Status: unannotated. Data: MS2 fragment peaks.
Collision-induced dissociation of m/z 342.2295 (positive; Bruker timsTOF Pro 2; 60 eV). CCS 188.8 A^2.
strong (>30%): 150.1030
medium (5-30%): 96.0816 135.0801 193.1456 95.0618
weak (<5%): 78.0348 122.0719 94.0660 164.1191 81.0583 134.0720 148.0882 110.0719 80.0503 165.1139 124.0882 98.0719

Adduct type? [M+H]+. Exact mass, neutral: 341.2216. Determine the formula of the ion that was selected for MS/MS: C19H28N5O+. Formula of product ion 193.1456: C10H17N4+. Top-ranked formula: C19H27N5O. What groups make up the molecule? amide; tertiary amine; benzene ring; piperidine. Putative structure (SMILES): CCc1nc(C2CCN(CC(=O)Nc3cccc(C)c3C)CC2)n[nH]1. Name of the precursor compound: N-(2,3-dimethylphenyl)-2-[4-(5-ethyl-1H-1,2,4-triazol-3-yl)piperidin-1-yl]acetamide.
